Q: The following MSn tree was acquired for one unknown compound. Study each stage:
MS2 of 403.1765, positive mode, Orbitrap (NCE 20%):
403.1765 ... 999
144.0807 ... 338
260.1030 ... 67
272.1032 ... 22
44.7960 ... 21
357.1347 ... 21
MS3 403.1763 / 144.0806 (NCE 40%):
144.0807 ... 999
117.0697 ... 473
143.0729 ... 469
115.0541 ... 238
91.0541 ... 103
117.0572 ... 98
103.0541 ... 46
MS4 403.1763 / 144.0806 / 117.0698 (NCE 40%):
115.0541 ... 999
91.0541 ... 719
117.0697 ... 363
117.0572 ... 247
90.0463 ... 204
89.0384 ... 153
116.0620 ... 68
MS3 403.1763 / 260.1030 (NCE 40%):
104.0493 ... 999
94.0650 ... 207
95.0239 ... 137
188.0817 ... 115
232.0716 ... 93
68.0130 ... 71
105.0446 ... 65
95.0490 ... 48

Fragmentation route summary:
C23H23N4O3+, minus C13H13N3O3 gives C10H10N+, minus CHN gives C9H9+
C23H23N4O3+, minus C10H9N gives C13H14N3O3+
{"adduct": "[M+H]+", "formula": "C23H22N4O3", "smiles": "CCOC(=O)c1nn(-c2ccccc2)c(=O)cc1NCCc1c[nH]c2ccccc12"}
